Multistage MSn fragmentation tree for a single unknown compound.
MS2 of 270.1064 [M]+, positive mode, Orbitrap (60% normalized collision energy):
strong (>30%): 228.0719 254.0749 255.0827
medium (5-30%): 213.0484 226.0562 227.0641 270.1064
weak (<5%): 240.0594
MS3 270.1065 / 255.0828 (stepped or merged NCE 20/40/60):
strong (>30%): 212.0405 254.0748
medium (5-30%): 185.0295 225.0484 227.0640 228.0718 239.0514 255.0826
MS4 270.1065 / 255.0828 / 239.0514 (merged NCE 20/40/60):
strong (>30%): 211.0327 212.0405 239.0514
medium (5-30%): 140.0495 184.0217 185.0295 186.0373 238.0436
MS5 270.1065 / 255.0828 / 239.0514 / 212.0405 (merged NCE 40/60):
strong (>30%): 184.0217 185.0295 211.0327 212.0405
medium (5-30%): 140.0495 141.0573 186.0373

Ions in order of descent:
C15H16N3S+, minus CH3 gives C14H13N3S+, minus CH4 gives C13H9N3S+, minus CHN gives C12H8N2S+
Which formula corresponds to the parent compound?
C15H16N3S+
Canonical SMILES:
CNc1ccc2nc3ccc(=[N+](C)C)cc-3sc2c1
